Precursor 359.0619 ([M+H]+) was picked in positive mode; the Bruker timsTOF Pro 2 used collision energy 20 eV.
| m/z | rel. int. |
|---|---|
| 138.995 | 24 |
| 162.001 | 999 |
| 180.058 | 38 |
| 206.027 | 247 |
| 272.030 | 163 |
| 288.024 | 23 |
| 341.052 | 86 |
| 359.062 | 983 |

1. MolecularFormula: C18H15ClN2O2S
2. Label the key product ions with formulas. 341.052 C18H14ClN2OS+, 206.027 C10H8NO2S+, 162.001 C8H4NOS+
3. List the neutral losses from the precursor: H2O (water) to 341.052
4. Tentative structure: c1c(C(=O)N2CCOC(c3ccccc3Cl)C2)ccc2ncsc12
